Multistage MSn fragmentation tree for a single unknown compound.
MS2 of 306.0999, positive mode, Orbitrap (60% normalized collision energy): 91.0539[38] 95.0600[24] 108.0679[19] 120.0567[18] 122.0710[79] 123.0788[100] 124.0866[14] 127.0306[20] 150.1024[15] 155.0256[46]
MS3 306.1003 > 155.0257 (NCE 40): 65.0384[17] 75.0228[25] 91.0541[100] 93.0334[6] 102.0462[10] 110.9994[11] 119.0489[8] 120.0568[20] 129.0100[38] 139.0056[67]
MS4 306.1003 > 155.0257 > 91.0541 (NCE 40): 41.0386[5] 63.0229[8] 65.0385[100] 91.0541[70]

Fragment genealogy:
C15H17ClN3O2+ -(C7H9N3O)-> C8H8ClO+ -(CHClO)-> C7H7+
Which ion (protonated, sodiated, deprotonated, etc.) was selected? [M+H]+. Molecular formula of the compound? C15H16ClN3O2. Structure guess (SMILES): CC(Oc1cccc(Cl)c1)C(=O)NCc1cc(C)ncn1. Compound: 2-(3-chlorophenoxy)-N-[(6-methylpyrimidin-4-yl)methyl]propanamide.
